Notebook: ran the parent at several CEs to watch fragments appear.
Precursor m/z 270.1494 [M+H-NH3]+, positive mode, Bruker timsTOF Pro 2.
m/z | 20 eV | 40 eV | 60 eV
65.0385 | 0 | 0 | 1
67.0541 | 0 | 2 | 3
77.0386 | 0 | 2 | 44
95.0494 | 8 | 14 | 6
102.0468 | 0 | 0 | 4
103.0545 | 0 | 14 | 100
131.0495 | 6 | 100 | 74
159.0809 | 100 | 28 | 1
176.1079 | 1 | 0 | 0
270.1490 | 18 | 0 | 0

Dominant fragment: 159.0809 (C11H11O+) at low energy, 103.0545 (C8H7+) at high energy.
1. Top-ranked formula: C17H22N2O2
2. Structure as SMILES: NC(=O)C1CCCC1NC(=O)c1ccc(C2CCC2)cc1
